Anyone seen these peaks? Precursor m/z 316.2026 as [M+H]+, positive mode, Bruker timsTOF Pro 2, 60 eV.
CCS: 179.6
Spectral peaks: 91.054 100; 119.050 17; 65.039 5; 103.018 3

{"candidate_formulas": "C18H25N3O2 (+2.1 ppm), C16H30NO3P (-3.2 ppm), C17H30ClNO2 (-3.8 ppm), C15H29N3O2S (-8.6 ppm); 18 CHNOPSFCl formulas within 10 ppm", "formula": "C18H25N3O2", "rdbe": "8", "groups": "amide, urea, benzene ring, piperazine", "smiles": "Cc1ccccc1C(=O)N1CCN2C(=O)N(CC(C)C)CC2C1"}
